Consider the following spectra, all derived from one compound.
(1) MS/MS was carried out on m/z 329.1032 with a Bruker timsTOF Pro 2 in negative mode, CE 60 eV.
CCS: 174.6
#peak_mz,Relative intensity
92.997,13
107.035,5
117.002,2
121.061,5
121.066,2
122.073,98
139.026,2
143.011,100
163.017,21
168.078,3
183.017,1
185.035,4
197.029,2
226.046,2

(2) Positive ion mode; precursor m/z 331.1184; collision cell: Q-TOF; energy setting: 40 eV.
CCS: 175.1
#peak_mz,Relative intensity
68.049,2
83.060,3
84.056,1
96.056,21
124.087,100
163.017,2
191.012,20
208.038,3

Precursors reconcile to 330.1105 from 329.1032 as [M-H]-; 330.1111 from 331.1184 as [M+H]+.
What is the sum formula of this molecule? C14H14F4N4O
Which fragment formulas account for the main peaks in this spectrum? from the [M-H]- precursor, 163.017 C7H3F4-, 143.011 C7H2F3-, 122.073 C6H8N3-, 107.035 C4H3N4-
Please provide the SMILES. CCC(NC(=O)c1cccc(C(F)(F)F)c1F)c1nc(C)n[nH]1
